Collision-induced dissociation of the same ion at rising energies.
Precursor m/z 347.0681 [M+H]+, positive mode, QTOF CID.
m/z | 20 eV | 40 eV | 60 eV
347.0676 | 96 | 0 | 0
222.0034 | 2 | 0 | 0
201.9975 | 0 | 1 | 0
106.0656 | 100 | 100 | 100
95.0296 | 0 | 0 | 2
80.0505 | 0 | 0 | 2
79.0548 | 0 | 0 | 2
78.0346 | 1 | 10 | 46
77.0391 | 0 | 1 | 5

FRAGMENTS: 106.0656 C7H8N+
FORMULA: C14H13F3N2O3S
SMILES: CC(NS(=O)(=O)c1ccccc1OC(F)(F)F)c1ccccn1
